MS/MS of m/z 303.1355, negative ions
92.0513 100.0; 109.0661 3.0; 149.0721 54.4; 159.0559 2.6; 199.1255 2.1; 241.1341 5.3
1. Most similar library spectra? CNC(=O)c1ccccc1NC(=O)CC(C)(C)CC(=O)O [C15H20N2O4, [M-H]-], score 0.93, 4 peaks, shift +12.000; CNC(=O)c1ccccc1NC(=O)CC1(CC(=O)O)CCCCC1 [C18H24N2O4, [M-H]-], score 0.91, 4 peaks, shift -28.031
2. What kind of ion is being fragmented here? [M-H]-
3. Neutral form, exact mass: 304.1423
4. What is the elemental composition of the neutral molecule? C16H20N2O4
5. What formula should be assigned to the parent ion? C16H19N2O4-
6. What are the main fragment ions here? 241.1341 C15H17N2O-; 149.0721 C8H9N2O-; 92.0513 C6H6N-
7. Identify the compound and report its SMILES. c1(NC(=O)CC2(C(=O)O)CCCC2)ccccc1C(=O)NC
8. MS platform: Bruker timsTOF Pro 2
9. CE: 40 eV
10. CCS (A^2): 170.9
